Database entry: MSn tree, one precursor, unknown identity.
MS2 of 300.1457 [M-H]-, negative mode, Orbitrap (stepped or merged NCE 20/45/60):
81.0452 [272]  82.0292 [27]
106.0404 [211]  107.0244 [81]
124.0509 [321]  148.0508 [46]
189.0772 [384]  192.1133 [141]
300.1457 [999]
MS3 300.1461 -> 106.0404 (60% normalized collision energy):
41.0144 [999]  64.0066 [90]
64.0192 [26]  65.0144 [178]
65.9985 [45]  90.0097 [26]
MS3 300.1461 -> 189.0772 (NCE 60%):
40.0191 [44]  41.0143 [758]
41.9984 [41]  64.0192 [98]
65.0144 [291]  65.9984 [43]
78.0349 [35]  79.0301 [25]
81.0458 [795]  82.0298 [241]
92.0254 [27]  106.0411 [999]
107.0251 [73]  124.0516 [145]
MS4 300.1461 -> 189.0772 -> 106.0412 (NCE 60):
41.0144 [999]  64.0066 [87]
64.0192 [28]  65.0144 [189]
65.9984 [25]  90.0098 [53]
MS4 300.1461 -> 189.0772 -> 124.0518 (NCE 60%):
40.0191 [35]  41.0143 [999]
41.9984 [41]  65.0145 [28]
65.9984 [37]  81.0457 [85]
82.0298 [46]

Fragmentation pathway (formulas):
C15H18N5O2- -(C10H14N2O2)-> C5H4N3-
C15H18N5O2- -(C6H9NO)-> C9H9N4O- -(C4H5NO)-> C5H4N3-
C15H18N5O2- -(C6H9NO)-> C9H9N4O- -(C4H3N)-> C5H6N3O-
Determine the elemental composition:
C15H19N5O2
Suggested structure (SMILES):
n1c(-n2ncc(C(=O)NC3CCCC3)c2C)[nH]c(C)cc1=O
